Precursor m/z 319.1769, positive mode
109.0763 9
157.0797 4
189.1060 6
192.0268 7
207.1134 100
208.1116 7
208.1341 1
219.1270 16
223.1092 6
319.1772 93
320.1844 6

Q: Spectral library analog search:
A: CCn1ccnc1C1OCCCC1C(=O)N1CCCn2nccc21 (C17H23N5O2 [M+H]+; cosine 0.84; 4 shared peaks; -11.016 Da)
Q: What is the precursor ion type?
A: [M+H]+
Q: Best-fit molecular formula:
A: C16H22N4O3
Q: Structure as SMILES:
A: Cn1cc(C2OCCCC2C(=O)N2CC(=O)N(C3CC3)C2)cn1
Q: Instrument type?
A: Bruker timsTOF Pro 2
Q: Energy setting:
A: 20 eV
Q: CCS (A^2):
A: 167.1
